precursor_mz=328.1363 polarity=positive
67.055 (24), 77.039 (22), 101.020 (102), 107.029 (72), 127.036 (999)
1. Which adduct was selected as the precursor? [M+H]+
2. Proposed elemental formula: C16H19F2NO4
3. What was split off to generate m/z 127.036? C9H15NO4
4. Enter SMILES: Fc1ccc(CN(CCC(=O)O)C(=O)C2CCCOC2)cc1F
5. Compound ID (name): 3-{N-[(3,4-difluorophenyl)methyl]-1-(oxan-3-yl)formamido}propanoic acid
6. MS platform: Bruker timsTOF Pro 2
7. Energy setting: 60 eV
8. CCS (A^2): 170.0
